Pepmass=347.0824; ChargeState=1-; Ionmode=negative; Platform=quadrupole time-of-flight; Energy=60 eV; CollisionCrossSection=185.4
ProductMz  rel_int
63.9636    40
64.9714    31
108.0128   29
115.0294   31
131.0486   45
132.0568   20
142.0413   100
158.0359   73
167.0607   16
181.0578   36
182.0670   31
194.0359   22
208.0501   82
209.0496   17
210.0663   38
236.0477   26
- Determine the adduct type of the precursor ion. [M-H]-
- What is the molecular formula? C15H16N4O4S
- Main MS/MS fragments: 210.0663 C12H8N3O-; 208.0501 C12H6N3O-; 158.0359 C8H4N3O-; 142.0413 C8H4N3-; 63.9636 O2S-
- Please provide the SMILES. Cc1oc(S(=O)(=O)N(C)C)cc1C(=O)Nc1ccc2c[nH]nc2c1
